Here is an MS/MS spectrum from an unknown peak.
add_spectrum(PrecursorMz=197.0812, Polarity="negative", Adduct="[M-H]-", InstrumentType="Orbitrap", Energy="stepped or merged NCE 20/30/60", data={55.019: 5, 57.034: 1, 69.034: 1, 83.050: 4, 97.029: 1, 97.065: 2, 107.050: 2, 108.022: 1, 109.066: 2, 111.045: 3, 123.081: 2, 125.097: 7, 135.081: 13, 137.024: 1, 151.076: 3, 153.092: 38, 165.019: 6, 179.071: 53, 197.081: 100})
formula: C10H14O4
class: Fatty acids and conjugates
smiles: CC1=C(CCCCC(=O)O)COC1=O
